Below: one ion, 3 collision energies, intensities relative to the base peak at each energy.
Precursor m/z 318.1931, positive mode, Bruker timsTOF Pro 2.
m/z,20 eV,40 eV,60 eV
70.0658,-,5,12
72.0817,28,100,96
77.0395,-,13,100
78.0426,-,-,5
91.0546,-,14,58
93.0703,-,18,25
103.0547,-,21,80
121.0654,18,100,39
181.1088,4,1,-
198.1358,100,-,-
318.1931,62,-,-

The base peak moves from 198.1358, C8H16N5O+, at the lowest energy to 77.0395, C6H5+, at the highest.
ADDUCT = [M+H]+
FORMULA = C16H23N5O2
SMILES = CC(NC(=O)Nc1ccn(CCN(C)C)n1)c1cccc(O)c1
